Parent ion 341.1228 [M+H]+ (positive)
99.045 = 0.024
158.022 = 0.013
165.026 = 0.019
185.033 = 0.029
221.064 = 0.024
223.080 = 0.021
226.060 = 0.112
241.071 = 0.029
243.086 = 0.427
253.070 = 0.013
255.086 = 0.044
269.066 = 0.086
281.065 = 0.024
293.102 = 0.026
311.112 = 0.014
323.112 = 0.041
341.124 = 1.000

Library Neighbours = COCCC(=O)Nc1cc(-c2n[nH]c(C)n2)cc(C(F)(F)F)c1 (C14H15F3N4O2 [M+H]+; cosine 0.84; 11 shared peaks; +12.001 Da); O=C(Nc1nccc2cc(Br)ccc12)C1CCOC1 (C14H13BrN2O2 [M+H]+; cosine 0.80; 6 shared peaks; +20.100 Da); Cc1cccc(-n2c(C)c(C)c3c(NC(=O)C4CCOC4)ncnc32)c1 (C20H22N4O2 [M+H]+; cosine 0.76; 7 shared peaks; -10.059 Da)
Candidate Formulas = C10H18F6N4S (-0.3 ppm), C15H15F3N4O2 (+2.4 ppm), C11H20F4O7 (+3.0 ppm); 76 CHNOPSFCl formulas within 10 ppm
Formula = C15H15F3N4O2
Fragments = 323.112 C15H14F3N4O+, 269.066 C11H8F3N4O+, 255.086 C11H10F3N4+, 243.086 C10H10F3N4+, 226.060 C12H8N3O2+
Smiles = Cc1nc(-c2cc(NC(=O)C3CCOC3)cc(C(F)(F)F)c2)n[nH]1
Instrument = Bruker timsTOF Pro 2
Collision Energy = 20/40/60 eV combined
Ccs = 184.5
